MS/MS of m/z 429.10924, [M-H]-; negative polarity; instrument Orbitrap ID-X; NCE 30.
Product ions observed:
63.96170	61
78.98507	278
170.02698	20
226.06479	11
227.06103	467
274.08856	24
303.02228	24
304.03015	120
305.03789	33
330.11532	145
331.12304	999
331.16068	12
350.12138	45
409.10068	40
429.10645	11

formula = C22H20F2N2O3S
smiles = c1(N(Cc2ccccc2C)S(C)(=O)=O)ccc(C(=O)Nc2ccc(F)cc2F)cc1
